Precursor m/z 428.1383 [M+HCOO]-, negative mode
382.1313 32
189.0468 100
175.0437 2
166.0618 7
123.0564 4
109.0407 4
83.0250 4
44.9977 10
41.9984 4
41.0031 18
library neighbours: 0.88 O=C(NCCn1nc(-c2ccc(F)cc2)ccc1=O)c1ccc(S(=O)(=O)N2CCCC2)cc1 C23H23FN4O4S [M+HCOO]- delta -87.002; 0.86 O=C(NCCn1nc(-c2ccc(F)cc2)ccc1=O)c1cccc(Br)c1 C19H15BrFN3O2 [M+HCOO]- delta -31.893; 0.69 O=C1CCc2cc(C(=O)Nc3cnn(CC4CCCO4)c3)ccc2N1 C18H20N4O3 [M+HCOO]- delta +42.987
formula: C19H18FN5O3
smiles: Cc1cc(=O)n(CC(=O)NCCn2nc(-c3ccc(F)cc3)ccc2=O)cn1
instrument: Orbitrap ID-X, MSn scans merged into one pseudo-MS2
collision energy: merged NCE 15/20/40/60
